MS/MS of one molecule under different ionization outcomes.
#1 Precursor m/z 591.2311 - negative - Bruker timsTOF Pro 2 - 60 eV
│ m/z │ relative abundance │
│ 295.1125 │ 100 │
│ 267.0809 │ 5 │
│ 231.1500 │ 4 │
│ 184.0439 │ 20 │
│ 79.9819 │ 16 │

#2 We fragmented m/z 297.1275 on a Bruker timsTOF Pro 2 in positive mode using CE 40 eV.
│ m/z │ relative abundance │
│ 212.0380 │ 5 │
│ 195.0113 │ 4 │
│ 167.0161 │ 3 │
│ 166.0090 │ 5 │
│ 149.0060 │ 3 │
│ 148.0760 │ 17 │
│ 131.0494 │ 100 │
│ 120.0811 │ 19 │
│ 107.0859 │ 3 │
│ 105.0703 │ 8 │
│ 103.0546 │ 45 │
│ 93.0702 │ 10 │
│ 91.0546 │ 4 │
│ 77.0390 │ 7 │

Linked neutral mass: 296.1192 from 591.2311 as [2M-H]-, 296.1202 from 297.1275 as [M+H]+
1. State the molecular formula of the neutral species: C14H20N2O3S
2. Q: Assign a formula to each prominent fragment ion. from the [2M-H]- precursor, 295.1125 C14H19N2O3S-; 267.0809 C12H15N2O3S-; 184.0439 C8H10NO2S-; 79.9819 H2NO2S-
3. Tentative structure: Cc1cc(C)c(S(N)(=O)=O)cc1C(=O)NCC1CCC1
4. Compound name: N-(cyclobutylmethyl)-2,4-dimethyl-5-sulfamoylbenzamide
